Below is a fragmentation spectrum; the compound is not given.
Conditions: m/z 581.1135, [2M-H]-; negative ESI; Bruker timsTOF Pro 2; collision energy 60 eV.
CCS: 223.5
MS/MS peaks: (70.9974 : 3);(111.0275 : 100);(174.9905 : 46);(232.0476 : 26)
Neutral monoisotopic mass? 291.0599
Give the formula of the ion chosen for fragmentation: C22H33N2O8S4-
Which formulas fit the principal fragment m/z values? 232.0476 C9H14NO2S2-; 174.9905 C6H7O2S2-; 111.0275 C6H7S-
Ion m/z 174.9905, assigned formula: C6H7O2S2-
Give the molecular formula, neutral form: C11H17NO4S2
Unsaturation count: 4
Anyone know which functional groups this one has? carboxylic acid; sulfonamide; thiophene
Which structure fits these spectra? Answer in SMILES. c1c(C)sc(S(=O)(=O)N(CC(=O)O)C(C)C)c1C
